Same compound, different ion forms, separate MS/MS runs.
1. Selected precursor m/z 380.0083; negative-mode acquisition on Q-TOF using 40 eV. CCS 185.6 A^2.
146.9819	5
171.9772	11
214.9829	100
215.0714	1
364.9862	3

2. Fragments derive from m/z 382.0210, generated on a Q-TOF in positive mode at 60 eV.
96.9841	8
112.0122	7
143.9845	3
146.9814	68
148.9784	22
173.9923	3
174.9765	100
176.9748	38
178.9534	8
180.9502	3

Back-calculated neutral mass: 381.0156 from 380.0083 as [M-H]-; 381.0137 from 382.0210 as [M+H]+.
{"formula": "C16H10ClF2N3O2S", "fragments": "from the [M+H]+ precursor, 173.9923 C7H3ClF2N+; 146.9814 C6H2ClF2+", "smiles": "COc1cccc(-c2nsc(NC(=O)c3cc(F)c(F)cc3Cl)n2)c1"}
